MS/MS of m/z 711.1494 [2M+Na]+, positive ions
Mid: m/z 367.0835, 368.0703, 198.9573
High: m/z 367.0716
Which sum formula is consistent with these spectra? C15H15F3N2O2S
Instrument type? Bruker timsTOF Pro 2
CE: 60 eV
CCS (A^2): 248.4
